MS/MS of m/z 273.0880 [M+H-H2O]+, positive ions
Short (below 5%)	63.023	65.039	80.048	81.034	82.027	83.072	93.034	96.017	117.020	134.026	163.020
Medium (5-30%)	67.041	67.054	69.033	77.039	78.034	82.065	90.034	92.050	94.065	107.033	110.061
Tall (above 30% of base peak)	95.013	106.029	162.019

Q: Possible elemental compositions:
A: C14H14N2O5 (+3.5 ppm), C12H16F2N2O2S (+4.3 ppm), C14H14F4O2 (-5.9 ppm), C15H15FN2OS (+8.2 ppm); 45 CHNOPSFCl formulas within 10 ppm
Q: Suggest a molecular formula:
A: C14H14N2O5
Q: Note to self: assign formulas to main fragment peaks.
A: 162.019 C8H4NO3+, 106.029 C6H4NO+, 95.013 C5H3O2+, 94.065 C6H8N+, 67.054 C5H7+
Q: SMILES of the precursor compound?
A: O=C(O)C1CCCN(C(=O)c2cc(-c3ccco3)on2)C1
Q: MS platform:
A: Bruker timsTOF Pro 2
Q: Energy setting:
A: 40 eV
Q: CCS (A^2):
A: 155.2
